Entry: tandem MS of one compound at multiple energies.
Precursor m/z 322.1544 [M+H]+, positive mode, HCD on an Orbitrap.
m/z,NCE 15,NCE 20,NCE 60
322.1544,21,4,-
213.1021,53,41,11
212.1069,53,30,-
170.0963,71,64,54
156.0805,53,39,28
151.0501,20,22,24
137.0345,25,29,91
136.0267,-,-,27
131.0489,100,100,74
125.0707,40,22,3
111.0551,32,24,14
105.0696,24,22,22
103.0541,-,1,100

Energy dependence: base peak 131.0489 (C9H7O+) at low CE -> 103.0541 (C8H7+) at high CE.
Question: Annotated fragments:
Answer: 213.1021 C13H13N2O+, 170.0963 C12H12N+, 156.0805 C11H10N+, 151.0501 C7H7N2O2+, 137.0345 C6H5N2O2+, 136.0267 C6H4N2O2+, 131.0489 C9H7O+, 125.0707 C6H9N2O+
Question: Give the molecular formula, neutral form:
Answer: C19H19N3O2
Question: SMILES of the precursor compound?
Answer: COc1ncccc1NC(=O)CC(c1ccccc1)n1cccc1
